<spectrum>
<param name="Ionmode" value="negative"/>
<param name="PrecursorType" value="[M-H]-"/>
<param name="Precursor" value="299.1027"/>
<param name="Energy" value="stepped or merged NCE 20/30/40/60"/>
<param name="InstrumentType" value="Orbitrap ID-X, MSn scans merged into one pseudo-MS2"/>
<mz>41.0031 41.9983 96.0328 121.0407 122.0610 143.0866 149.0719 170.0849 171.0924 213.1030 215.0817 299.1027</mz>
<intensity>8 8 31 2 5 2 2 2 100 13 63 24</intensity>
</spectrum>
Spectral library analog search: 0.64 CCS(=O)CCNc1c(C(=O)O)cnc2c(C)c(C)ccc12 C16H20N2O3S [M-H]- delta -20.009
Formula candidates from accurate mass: C13H20ClF3O2 (-1.4 ppm), C9H13FN8O3 (+1.7 ppm), C16H16N2O4 (-3.4 ppm); 20 CHNOPSFCl formulas within 5 ppm
Which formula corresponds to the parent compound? C16H16N2O4
What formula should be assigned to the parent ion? C16H15N2O4-
Interpreted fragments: 122.0610 C7H8NO-, 41.9983 CNO-
Predicted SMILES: CC(=NNC(=O)c1cccc(C)c1)c1c(O)cc(C)oc1=O
